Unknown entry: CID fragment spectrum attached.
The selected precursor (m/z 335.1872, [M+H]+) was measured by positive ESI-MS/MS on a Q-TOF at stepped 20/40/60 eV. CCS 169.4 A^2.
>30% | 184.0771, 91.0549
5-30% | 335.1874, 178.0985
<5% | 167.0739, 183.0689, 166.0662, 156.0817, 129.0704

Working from [M+H]+: M = 335.1872 - 1.0073 = 334.1799 Da.
We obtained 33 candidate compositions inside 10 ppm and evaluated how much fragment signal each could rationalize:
C20H22N4O +1.7 ppm, 100%
C17H23FN4O2 -1.7 ppm, 98%
C10H20F2N10O +2.9 ppm, 99%
Tie-break: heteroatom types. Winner C20H22N4O (+1.7 ppm, RDBE 12); runner-up C10H20F2N10O needs more element kinds.
Proposed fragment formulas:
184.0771 C12H10NO+, loss of C8H13N3
183.0689 C10H7N4+, loss of C10H16O
178.0985 C9H12N3O+, loss of C11H11N
167.0739 C12H9N+, loss of C8H14N3O
166.0662 C12H8N+, loss of C8H15N3O
91.0549 C7H7+, loss of C13H16N4O; benzyl/tropylium
Bond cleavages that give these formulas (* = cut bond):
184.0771 *C(=O)c1cccn1Cc1ccccc1
178.0985 *C(=O)N1CCCC(n2cccn2)C1
91.0549 *Cc1ccccc1
The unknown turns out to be 1-(1-benzyl-1H-pyrrole-2-carbonyl)-3-(1H-pyrazol-1-yl)piperidine; its formula is C20H22N4O and its SMILES is c1(Cn2cccc2C(=O)N2CCCC(n3cccn3)C2)ccccc1.
